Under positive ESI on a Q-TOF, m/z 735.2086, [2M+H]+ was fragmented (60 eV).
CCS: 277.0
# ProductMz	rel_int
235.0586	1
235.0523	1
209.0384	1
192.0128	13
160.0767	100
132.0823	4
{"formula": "C19H17N3O3S", "fragments": "192.0128 C9H6NO2S+, 160.0767 C10H10NO+, 132.0823 C9H10N+", "smiles": "Cc1oc(-c2cccs2)nc1C(=O)NC(C)c1ccc2c(c1)CC(=O)N2"}
